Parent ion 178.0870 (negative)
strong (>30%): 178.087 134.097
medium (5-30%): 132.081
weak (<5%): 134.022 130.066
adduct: [M-H]-
formula: C10H13NO2
neutral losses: CO2 (carbon dioxide) to 134.097, CH2O2 (formic acid (or H2O + CO)) to 132.081
smiles: c1(C)cccc(C)c1NCC(=O)O
instrument: Orbitrap ID-X
collision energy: stepped or merged NCE 20/30/60
